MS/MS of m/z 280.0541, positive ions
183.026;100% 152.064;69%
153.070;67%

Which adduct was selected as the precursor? [M+H]+
Formulas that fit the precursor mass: C7H11ClFN7S (-0.3 ppm), C15H9N3OS (+0.7 ppm), C11H12ClF2NO3 (-2.0 ppm), C10H9F4N3S (+5.3 ppm); 44 CHNOPSFCl formulas within 10 ppm
Elemental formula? C15H9N3OS
What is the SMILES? O=c1c(=Cc2cccc3ccccc23)sc2ncnn12
What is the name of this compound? 5-[(naphthalen-1-yl)methylidene]-5H,6H-[1,2,4]triazolo[3,2-b][1,3]thiazol-6-one
Instrument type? Bruker timsTOF Pro 2
CE: 40 eV
Collision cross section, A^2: 164.6
